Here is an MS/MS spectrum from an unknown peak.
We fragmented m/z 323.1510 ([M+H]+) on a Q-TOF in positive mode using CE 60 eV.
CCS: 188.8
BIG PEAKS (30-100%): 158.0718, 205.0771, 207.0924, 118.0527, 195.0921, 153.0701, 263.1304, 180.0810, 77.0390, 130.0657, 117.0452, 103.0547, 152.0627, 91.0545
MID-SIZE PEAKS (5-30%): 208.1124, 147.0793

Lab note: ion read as [M+H]+, so M = 323.1510 - 1.0073 = 322.1437 Da.
Accurate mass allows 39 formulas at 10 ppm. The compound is C18H18N4O2 (+2.3 ppm, 12 rings plus double bonds).
Fragment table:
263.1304 C16H15N4+, loss of C2H4O2
180.0810 C13H10N+, loss of C5H9N3O2
158.0718 C9H8N3+, loss of C9H11NO2
103.0547 C8H7+, loss of C10H12N4O2
91.0545 C7H7+, loss of C11H12N4O2; benzyl/tropylium
77.0390 C6H5+, loss of C12H14N4O2; phenyl
Which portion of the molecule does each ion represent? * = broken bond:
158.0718 *c1ccc(-c2nc(C)n[nH]2)cc1
91.0545 *C(*)c1ccccc1
77.0390 *c1ccccc1
The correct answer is 2-methoxy-N-[4-(3-methyl-1H-1,2,4-triazol-5-yl)phenyl]-2-phenylacetamide, C18H18N4O2, SMILES COC(C(=O)Nc1ccc(-c2nc(C)n[nH]2)cc1)c1ccccc1.
